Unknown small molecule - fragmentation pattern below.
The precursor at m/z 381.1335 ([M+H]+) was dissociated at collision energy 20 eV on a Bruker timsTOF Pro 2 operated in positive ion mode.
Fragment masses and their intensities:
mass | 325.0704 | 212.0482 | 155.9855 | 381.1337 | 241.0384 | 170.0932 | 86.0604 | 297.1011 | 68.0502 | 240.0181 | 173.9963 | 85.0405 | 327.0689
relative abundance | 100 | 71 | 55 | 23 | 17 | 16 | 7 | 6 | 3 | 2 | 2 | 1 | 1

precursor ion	C17H22ClN4O4+
formula	C17H21ClN4O4
groups	amide, alcohol, pyridine, pyrrolidine, aryl chloride
name	(3R,5R)-1-[5-chloro-6-(2-methylpropoxy)pyridine-3-carbonyl]-5-(5-methyl-1,3,4-oxadiazol-2-yl)pyrrolidin-3-ol
smiles	Cc1nnc(C2CC(O)CN2C(=O)c2cnc(OCC(C)C)c(Cl)c2)o1
